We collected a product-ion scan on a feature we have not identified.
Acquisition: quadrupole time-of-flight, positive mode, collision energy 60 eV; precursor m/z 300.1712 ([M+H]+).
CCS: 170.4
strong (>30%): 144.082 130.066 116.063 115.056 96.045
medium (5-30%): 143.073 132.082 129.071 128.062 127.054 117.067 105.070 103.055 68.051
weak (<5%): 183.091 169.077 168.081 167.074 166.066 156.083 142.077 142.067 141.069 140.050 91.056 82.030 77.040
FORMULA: C17H21N3O2
SMILES: CCNC(=O)C1Cc2ccccc2CN1Cc1cc(C)no1
